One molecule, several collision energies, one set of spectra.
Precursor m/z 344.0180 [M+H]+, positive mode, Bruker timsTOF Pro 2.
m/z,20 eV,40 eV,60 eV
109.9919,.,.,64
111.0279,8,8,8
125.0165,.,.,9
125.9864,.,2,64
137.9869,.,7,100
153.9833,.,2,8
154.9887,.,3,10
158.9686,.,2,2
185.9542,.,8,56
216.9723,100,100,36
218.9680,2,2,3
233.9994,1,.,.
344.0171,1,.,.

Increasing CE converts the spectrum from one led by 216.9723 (C8H6ClO3S+) to one led by 137.9869 (C7H3ClO+).
- Annotate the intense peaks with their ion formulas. 216.9723 C8H6ClO3S+; 185.9542 C7H3ClO2S+; 137.9869 C7H3ClO+
- Formula: C14H14ClNO3S2
- Suggested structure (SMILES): CS(=O)(=O)c1cccc(Cl)c1C(=O)NCCc1cccs1
